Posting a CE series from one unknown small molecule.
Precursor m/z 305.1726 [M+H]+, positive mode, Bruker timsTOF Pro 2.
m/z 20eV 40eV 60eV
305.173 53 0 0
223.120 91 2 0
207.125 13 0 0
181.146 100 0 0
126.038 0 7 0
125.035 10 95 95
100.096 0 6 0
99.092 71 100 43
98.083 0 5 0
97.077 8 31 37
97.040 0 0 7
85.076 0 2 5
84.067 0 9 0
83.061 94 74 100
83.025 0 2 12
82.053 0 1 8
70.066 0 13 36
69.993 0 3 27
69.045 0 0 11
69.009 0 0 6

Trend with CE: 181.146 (C9H17N4+) dominant early, 83.061 (C4H7N2+) dominant late.
Fragments: 223.120 C10H15N4O2+, 207.125 C10H15N4O+, 181.146 C9H17N4+, 125.035 C5H5N2O2+, 99.092 C5H11N2+, 97.077 C5H9N2+, 83.061 C4H7N2+, 83.025 C3H3N2O+
Formula: C14H20N6O2
Smiles: c1(NC(=O)N2CCN(C)C(c3nccn3C)C2)cc(C)on1
